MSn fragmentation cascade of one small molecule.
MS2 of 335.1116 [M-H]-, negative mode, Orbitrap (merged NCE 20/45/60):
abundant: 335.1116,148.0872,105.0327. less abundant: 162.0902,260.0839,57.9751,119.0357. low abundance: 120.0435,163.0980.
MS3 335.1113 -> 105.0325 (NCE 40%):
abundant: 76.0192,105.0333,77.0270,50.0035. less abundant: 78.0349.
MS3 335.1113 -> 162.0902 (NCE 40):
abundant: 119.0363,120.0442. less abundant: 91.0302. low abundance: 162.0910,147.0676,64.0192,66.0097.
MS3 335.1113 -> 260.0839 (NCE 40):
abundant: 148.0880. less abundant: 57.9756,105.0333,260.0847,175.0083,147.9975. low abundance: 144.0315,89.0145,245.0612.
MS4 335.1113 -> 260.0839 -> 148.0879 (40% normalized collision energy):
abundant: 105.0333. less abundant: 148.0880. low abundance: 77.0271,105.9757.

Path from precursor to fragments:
C14H19N6S2- -(C3H7S)-> C11H12N6S-
- State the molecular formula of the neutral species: C14H20N6S2
- Can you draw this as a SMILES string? CC(C)SCc1nnc2sc(-c3cc(CC(C)C)[nH]n3)nn12
